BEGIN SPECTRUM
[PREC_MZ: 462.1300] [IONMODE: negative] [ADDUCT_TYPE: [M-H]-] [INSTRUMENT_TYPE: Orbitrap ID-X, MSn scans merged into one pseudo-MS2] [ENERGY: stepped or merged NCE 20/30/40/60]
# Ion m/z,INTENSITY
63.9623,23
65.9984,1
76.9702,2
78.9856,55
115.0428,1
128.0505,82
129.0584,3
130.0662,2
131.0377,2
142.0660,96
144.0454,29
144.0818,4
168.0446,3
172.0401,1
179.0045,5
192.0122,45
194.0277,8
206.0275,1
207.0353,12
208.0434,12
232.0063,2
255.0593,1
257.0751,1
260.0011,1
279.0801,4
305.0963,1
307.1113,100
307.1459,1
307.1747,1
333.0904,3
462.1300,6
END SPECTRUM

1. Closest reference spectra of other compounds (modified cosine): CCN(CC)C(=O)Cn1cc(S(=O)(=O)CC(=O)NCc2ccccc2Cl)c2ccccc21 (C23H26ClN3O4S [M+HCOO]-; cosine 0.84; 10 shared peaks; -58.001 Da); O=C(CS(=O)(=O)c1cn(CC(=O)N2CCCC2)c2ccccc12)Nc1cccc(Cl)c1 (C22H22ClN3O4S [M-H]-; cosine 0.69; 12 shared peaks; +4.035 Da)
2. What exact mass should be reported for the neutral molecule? 463.1377
3. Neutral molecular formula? C22H23F2N3O4S
4. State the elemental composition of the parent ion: C22H22F2N3O4S-
5. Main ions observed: 307.1113 C15H19N2O3S-, 192.0122 C9H6NO2S-, 142.0660 C10H8N-, 128.0505 C9H6N-, 78.9856 CH3O2S-
6. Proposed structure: CCN(CC)C(=O)Cn1cc(S(=O)(=O)CC(=O)Nc2ccc(F)cc2F)c2ccccc21
